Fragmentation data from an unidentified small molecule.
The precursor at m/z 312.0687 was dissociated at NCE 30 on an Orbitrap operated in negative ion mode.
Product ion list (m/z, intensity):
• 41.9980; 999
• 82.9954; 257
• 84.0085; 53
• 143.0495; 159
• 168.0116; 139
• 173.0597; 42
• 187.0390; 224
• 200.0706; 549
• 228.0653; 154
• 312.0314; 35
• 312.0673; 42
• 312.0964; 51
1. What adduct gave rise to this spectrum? [M-H]-
2. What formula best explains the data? C17H15NO3S
3. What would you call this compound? N-{2-[4-(furan-2-yl)phenyl]-2-hydroxyethyl}thiophene-2-carboxamide
4. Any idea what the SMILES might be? O=C(NCC(O)c1ccc(-c2ccco2)cc1)c1cccs1
